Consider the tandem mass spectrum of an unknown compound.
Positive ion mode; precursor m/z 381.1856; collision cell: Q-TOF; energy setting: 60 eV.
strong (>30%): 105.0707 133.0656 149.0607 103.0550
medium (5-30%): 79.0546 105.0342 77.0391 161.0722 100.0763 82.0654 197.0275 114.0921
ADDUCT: [M+H]+
FORMULA: C19H28N2O4S
SMILES: CN1CCOC(CN(CC2CC2)S(=O)(=O)c2ccc3c(c2)CCCO3)C1
